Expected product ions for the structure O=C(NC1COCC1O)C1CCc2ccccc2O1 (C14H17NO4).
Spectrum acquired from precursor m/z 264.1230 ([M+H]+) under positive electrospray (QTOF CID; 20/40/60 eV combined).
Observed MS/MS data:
S above 30% of base peak: 105.0705 / 133.0654 / 264.1235. M 5-30%: 77.0393 / 79.0549 / 103.0547 / 104.0696 / 158.0817 / 246.1133. W below 5%: 69.0343 / 86.0608 / 107.0500 / 115.0546 / 140.0712.
